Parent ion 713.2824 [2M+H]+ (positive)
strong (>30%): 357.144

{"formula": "C19H20N2O5", "precursor_ion": "C38H41N4O10+", "instrument": "Bruker timsTOF Pro 2", "collision_energy": "20 eV", "ccs": "265.8"}
